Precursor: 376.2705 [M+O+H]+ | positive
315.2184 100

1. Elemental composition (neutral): C20H33N5O
2. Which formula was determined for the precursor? C20H34N5O2+
3. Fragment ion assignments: 315.2184 C18H27N4O+
4. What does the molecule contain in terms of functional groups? amide; tertiary amine; pyrrolidine; pyrimidine
5. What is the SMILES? Cc1nc(C(=O)N(C)C2CC(C)(C)C2)nc(N2CCC(N(C)C)C2)c1C
6. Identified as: 4-[(3R)-3-(dimethylamino)pyrrolidin-1-yl]-N-(3,3-dimethylcyclobutyl)-N,5,6-trimethylpyrimidine-2-carboxamide
7. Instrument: Bruker timsTOF Pro 2
8. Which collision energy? 20 eV
9. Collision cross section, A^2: 196.3
